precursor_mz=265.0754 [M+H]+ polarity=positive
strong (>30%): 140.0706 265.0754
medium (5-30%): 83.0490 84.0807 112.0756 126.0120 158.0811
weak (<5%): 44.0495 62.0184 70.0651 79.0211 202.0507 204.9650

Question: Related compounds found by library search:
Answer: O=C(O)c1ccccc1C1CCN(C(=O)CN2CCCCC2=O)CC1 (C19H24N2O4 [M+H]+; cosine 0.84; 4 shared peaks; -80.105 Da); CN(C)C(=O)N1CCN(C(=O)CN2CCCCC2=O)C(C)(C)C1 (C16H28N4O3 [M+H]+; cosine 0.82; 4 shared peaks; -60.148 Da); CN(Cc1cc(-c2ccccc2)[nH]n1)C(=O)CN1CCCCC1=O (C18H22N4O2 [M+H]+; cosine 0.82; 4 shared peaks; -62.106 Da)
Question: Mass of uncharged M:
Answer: 264.0681
Question: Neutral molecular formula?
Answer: C11H12N4O2S
Question: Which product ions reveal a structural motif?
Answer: 84.0807 = tetrahydropyridinium (piperidine type)
Question: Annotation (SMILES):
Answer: CN1CCCC(c2nc(-c3ccsn3)no2)C1=O
Question: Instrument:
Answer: Orbitrap ID-X
Question: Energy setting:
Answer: NCE 20%
